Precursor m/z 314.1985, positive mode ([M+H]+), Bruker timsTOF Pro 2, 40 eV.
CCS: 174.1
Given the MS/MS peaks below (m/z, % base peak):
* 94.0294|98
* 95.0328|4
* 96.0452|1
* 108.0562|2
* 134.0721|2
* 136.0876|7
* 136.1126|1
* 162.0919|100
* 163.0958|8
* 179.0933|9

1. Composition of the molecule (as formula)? C17H23N5O
2. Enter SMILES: O=C(c1cccn1C1CCCC1)N1CCCCC1c1nc[nH]n1
3. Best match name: 1-(1-cyclopentyl-1H-pyrrole-2-carbonyl)-2-(1H-1,2,4-triazol-3-yl)piperidine
